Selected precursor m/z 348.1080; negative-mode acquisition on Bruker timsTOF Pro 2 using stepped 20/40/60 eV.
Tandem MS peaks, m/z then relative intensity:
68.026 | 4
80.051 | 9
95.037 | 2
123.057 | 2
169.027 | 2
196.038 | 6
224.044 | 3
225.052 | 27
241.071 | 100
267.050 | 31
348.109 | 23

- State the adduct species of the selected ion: [M-H]-
- What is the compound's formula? C16H14F3N5O
- SMILES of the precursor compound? Cc1[nH]ccc1C(=O)NC(c1cccc(C(F)(F)F)c1)c1nnc[nH]1
